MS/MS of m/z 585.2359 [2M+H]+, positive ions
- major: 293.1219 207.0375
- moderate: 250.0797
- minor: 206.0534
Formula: C14H14F2N4O
Smiles: O=C(c1ccn(-c2c(F)cccc2F)n1)N1CCNCC1
Instrument: Bruker timsTOF Pro 2
Collision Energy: 20/40/60 eV combined
Ccs: 235.7
